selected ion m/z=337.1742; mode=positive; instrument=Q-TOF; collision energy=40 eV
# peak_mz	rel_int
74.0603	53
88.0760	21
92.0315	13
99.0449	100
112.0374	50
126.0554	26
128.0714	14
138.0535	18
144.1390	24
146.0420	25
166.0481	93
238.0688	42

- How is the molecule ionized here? [M+H]+
- Possible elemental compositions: C12H25ClN6O3 (-2.2 ppm), C15H23F3N2O3 (+2.5 ppm), C13H25F5N2S (+3.2 ppm), C13H20N8O3 (+3.2 ppm), C14H25FN2O6 (-8.2 ppm); 43 CHNOPSFCl formulas within 10 ppm
- What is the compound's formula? C15H23F3N2O3
- Precursor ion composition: C15H24F3N2O3+
- Give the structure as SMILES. CC(C)(C)C1CN(C(=O)C2CC(=O)N(CC(F)(F)F)C2)CCO1
- What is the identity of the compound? 4-(2-tert-butylmorpholine-4-carbonyl)-1-(2,2,2-trifluoroethyl)pyrrolidin-2-one
